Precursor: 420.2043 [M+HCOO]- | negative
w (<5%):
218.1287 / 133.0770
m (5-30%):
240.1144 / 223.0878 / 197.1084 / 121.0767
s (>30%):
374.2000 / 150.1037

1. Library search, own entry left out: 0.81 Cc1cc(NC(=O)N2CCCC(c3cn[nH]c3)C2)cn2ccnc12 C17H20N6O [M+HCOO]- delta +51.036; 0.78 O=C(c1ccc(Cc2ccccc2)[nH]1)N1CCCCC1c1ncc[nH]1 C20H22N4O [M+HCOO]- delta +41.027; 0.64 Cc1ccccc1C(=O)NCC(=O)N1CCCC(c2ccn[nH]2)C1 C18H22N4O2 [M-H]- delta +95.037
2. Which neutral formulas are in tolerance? C22H25N5O (+0.5 ppm), C16H30ClN5O3 (+6.3 ppm), C20H35Cl2NO (-9.3 ppm); 43 CHNOPSFCl formulas within 10 ppm
3. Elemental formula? C22H25N5O
4. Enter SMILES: O=C(C1CCn2c(cnc2-c2ccccc2)C1)N1CCC(c2ccn[nH]2)CC1
5. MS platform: Bruker timsTOF Pro 2
6. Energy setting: 40 eV
7. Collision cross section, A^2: 206.0
